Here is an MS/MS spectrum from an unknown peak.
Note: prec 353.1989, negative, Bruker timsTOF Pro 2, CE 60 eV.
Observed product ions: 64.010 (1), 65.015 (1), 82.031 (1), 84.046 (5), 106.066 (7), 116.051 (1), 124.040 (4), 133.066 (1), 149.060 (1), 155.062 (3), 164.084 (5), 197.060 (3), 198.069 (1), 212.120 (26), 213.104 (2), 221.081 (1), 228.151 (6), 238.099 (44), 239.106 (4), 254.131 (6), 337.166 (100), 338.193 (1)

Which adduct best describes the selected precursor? [M-H]-
exact_mass_neutral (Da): 354.2056
Parent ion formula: C20H25N4O2-
Fragment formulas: 337.166 C19H21N4O2-; 238.099 C14H12N3O-; 228.151 C14H18N3-; 212.120 C13H14N3-; 106.066 C7H8N-
Fragment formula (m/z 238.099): C14H12N3O-
How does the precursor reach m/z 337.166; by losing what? CH4
Formula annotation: C20H26N4O2
Ring/double-bond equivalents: 10
Which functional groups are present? amide, lactam, benzene ring, pyrazole
Proposed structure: c1(-n2nc(C(C)(C)C)cc2NC(=O)CN2CCCC2=O)ccc(C)cc1
